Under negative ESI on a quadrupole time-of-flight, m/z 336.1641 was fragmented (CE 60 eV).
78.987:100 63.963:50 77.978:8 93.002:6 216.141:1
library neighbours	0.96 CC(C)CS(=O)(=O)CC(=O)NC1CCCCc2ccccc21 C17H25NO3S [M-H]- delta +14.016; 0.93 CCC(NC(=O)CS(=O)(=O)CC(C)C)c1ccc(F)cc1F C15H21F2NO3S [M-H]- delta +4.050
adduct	[M-H]-
neutral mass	337.1712
candidate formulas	C18H27NO3S (+0.6 ppm), C11H21F6N5 (+3.7 ppm), C14H26F2N3O2P (-5.0 ppm), C10H23F4N5O3 (-6.9 ppm); 30 CHNOPSFCl formulas within 10 ppm
formula	C18H27NO3S
smiles	CC(C)CS(=O)(=O)CC(=O)NC1CCCC1Cc1ccccc1
